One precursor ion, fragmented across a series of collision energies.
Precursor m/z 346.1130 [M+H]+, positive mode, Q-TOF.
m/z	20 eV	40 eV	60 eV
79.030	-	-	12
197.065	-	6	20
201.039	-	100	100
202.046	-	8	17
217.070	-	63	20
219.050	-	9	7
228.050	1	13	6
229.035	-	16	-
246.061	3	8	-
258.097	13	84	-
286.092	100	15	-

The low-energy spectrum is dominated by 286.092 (C11H11F3N5O+), the high-energy spectrum by 201.039 (C7H4F3N4+).
Peak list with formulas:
286.092 C11H11F3N5O+, 258.097 C10H11F3N5+, 201.039 C7H4F3N4+
Based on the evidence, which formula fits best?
C13H14F3N5O3
Connectivity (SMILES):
COC(=O)C(C)(C)NC(=O)c1cc(C)nc2nc(C(F)(F)F)nn12
